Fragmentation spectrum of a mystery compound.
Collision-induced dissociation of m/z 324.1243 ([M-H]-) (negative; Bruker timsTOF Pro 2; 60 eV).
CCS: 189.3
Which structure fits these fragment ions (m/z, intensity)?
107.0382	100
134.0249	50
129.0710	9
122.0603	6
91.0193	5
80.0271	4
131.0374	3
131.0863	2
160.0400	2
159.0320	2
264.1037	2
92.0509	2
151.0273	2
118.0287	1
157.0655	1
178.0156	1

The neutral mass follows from [M-H]- as 324.1243 + 1.0073 = 325.1316 Da.
We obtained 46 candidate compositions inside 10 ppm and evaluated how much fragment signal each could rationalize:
C19H19NO4 +0.5 ppm, 100%
C12H19N7O2S -1.6 ppm, 100%
C16H20FNO5 -3.0 ppm, 100%
Tied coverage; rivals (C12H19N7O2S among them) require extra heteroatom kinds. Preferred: C19H19NO4, +0.5 ppm, RDBE 11.
Main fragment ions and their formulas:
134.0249 C7H4NO2-, loss of C12H14O2
129.0710 C10H9-, loss of C9H9NO4
122.0603 C7H8NO-, loss of C12H10O3
107.0382 C6H5NO-, loss of C13H13O3
91.0193 C6H3O-, loss of C13H15NO3
These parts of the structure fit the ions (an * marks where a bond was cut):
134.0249 *Nc1ccc(C(=O)O)c(*)c1
129.0710 *C1CC1c1cccc(C)c1
122.0603 *Nc1ccc(*)c(OC)c1
Output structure c1c(C)cccc1C1CC1C(=O)Nc1ccc(C(=O)O)c(OC)c1, formula C19H19NO4.
Stereochemistry: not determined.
